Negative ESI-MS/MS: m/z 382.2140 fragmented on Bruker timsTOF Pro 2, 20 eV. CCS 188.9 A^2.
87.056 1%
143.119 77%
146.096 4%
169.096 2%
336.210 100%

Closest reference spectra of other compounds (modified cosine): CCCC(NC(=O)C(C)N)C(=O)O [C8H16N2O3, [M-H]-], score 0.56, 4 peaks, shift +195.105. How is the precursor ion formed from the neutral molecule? [M+HCOO]-. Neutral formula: C18H28FN3O2. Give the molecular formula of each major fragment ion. 336.210 C18H27FN3O2-, 146.096 C10H12N-, 143.119 C7H15N2O-. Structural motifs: amide; urea; benzene ring; aryl fluoride. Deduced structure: CN(CC(=O)NC(C)(C)C)C(=O)NCC(C)(C)c1ccccc1F. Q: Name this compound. N-tert-butyl-2-({[2-(2-fluorophenyl)-2-methylpropyl]carbamoyl}(methyl)amino)acetamide.
